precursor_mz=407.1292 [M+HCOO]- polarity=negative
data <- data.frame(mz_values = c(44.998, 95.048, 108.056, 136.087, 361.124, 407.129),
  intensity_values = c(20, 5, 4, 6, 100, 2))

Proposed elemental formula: C18H20ClFN4O. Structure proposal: Cc1nnc2n1CC(C(=O)NCC1(c3ccc(F)cc3Cl)CC1)CC2. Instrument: Orbitrap ID-X. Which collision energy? merged NCE 15/20/60.
